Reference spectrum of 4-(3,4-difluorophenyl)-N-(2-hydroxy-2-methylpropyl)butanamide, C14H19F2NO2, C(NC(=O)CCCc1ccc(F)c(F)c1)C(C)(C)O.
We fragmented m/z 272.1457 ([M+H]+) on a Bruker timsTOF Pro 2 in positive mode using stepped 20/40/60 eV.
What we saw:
72.0810 60 C4H10N+
101.0195 11
107.0290 5 C7H4F+
127.0355 100 C7H5F2+
145.0448 4 C10H6F+
164.0437 8 C10H6F2+
165.0513 14 C10H7F2+
183.0616 27 C10H9F2O+
254.1361 41 C14H18F2NO+
Collision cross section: 157.3
